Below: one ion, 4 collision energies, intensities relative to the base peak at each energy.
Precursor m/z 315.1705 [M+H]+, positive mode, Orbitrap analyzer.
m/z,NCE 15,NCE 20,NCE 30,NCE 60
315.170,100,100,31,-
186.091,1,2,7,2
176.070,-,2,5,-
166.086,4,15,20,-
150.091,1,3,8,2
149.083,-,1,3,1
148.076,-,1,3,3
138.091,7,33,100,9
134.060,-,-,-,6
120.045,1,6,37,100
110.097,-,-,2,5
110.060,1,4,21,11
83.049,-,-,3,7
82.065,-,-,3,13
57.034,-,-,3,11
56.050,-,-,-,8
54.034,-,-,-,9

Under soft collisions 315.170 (C18H23N2O3+) leads; under hard collisions 120.045 (C7H6NO+) leads.
- Note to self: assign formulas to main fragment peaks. 166.086 C9H12NO2+; 138.091 C8H12NO+; 120.045 C7H6NO+; 110.060 C6H8NO+; 82.065 C5H8N+; 57.034 C3H5O+
- Predicted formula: C18H22N2O3
- Tentative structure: CCc1noc(CC)c1CC(=O)N1c2ccccc2OCC1C
